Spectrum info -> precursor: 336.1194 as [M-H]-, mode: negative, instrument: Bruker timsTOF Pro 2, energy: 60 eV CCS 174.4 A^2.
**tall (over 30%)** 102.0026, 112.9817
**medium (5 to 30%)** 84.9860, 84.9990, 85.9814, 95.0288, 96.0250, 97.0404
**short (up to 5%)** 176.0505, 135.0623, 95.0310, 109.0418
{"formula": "C16H20FN3O2S", "smiles": "c1(F)ccc(C(NC(=O)CSCc2nc(C)no2)C(C)C)cc1"}
